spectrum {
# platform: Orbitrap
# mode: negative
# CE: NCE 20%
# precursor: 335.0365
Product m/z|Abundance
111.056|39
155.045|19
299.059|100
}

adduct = [M+Cl]-
neutral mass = 300.0677
formula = C13H14ClFN2O3
fragments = 299.059 C13H13ClFN2O3-; 155.045 C6H7N2O3-; 111.056 C5H7N2O-
smiles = O=C(O)CC1C(=O)NCCN1Cc1ccc(F)cc1Cl
